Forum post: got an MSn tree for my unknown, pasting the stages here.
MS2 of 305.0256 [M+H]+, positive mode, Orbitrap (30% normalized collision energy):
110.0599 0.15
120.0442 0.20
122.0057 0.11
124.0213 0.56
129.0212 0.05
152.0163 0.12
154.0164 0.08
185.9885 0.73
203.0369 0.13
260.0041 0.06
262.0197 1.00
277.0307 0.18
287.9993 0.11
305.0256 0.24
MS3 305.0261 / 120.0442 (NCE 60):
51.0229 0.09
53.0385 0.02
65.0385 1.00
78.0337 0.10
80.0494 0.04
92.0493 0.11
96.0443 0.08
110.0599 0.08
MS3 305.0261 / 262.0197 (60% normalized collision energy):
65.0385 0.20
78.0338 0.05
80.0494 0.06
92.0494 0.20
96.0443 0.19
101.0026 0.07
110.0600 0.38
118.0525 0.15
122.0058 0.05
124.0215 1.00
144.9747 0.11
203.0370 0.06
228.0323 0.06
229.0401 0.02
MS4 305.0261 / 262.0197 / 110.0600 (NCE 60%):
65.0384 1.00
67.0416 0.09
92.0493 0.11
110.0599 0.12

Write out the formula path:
C13H10ClN4OS+, minus CHNO gives C12H9ClN3S+
{"formula": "C13H9ClN4OS", "smiles": "O=c1nc(SCc2ccccn2)nc2ccc(Cl)cn12", "name": "7-chloro-2-[(2-pyridinylmethyl)sulfanyl]-4H-pyrido[1,2-a][1,3,5]triazin-4-one"}
